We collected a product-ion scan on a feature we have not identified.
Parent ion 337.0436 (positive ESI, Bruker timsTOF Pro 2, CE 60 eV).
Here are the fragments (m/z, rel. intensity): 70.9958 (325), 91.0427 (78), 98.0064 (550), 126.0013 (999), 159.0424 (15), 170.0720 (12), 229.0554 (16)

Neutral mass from [M+H]+: 337.0436 - 1.0073 = 336.0363 Da.
Accurate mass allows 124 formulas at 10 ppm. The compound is C13H12N4O3S2 (+3.7 ppm, 10 rings plus double bonds).
MS2 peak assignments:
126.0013 C5H4NOS+, loss of C8H9N3O2S
98.0064 C4H4NS+, loss of C9H9N3O3S
91.0427 C6H5N+, loss of C7H8N3O3S2
Annotation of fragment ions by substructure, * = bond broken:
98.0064 *c1scnc1C
91.0427 *Nc1cccc(*)c1
Best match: N-{3-[5-(4-methyl-1,3-thiazol-5-yl)-1,2,4-oxadiazol-3-yl]phenyl}methanesulfonamide (C13H12N4O3S2), SMILES Cc1ncsc1-c1nc(-c2cccc(NS(C)(=O)=O)c2)no1
